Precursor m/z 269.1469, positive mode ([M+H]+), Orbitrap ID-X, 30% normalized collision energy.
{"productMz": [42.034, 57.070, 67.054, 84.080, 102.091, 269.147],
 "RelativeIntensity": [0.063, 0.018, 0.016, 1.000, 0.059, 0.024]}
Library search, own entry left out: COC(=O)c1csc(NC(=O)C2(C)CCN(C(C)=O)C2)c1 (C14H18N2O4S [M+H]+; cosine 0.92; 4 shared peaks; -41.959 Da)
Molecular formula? C11H19F3N2O2
What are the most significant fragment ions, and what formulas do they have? 102.091 C5H12NO+; 84.080 C5H10N+; 42.034 C2H4N+
What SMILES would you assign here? CCC1(O)CN(C(=O)NC(C(C)C)C(F)(F)F)C1
